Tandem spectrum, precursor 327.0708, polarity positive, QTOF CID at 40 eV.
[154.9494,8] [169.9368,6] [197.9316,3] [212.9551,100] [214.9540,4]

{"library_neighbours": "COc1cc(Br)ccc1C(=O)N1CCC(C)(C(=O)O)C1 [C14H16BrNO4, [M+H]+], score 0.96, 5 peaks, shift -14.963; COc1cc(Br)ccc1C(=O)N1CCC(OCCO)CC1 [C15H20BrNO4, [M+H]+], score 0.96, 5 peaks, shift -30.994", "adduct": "[M+H]+", "formula": "C14H19BrN2O2", "smiles": "CNC1CCN(C(=O)c2ccc(Br)cc2OC)CC1"}
